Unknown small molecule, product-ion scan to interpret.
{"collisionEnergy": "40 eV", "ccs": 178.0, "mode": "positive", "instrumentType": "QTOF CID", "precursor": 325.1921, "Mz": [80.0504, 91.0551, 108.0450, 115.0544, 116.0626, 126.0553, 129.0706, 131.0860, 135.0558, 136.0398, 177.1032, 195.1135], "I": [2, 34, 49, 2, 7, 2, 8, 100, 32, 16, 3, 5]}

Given [M+H]+, one obtains M = 325.1921 - 1.0073 = 324.1848 Da.
Tolerance 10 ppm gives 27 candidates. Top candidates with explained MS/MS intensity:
C17H25FN2O3 -0.3 ppm, 100%
C20H24N2O2 +3.2 ppm, 99%
C17H28N2O2S -7.2 ppm, 99%
Candidate C20H24N2O2 preferred (+3.2 ppm, RDBE 10); candidates such as C17H25FN2O3 achieve the same coverage only with more heteroatom kinds.
Identify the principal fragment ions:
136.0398 C7H6NO2+, loss of C13H19N
135.0558 C7H7N2O+, loss of C13H18O
131.0860 C10H11+, loss of C10H14N2O2
108.0450 C6H6NO+, loss of C14H19NO
91.0551 C7H7+, loss of C13H18N2O2; benzyl/tropylium
Substructures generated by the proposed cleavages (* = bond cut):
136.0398 *C(=O)c1cc(C)cc(O)n1
131.0860 *C1CCc2ccccc2C1
108.0450 *c1cc(C)cc(O)n1
Answer: C20H24N2O2, CCCN(C(=O)c1cc(C)cc(O)n1)C1CCc2ccccc2C1
